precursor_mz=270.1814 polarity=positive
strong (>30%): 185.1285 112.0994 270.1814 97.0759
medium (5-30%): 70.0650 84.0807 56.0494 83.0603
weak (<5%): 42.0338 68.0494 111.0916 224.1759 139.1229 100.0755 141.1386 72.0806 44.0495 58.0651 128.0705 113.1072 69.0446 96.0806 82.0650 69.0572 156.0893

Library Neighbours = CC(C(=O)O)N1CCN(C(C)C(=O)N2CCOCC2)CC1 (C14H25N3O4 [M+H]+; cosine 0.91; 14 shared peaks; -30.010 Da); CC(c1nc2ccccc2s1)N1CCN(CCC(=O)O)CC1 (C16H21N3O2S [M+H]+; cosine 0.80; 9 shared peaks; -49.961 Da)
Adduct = [M+H]+
Formula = C13H23N3O3
Precursor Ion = C13H24N3O3+
Rdbe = 4
Smiles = CC(C(=O)O)N1CCN(C(C)C(=O)NC2CC2)CC1
Instrument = Orbitrap ID-X, MSn scans merged into one pseudo-MS2
Collision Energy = NCE 20/30/40/60 merged
